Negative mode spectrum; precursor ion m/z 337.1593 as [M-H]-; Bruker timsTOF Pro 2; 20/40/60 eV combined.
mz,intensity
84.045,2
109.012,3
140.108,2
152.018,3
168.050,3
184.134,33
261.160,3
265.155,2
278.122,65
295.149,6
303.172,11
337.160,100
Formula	C17H26N2O3S
Groups	amide, thiophene
Smiles	C(=O)(CC(NC(C)=O)c1cccs1)NCC1CC(C)OC(C)C1
Name	N-[(2,6-dimethyloxan-4-yl)methyl]-3-acetamido-3-(thiophen-2-yl)propanamide
